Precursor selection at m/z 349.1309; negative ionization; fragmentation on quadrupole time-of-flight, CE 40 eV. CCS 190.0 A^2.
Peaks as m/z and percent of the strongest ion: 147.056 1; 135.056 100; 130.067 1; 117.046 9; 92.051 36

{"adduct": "[M-H]-", "neutral_mass": "350.1379", "fragments": "135.056 C7H7N2O-; 117.046 C7H5N2-; 92.051 C6H6N-", "formula": "C19H18N4O3", "smiles": "NC(=O)c1ccc(NC(=O)C(=O)NCCc2c[nH]c3ccccc23)cc1"}
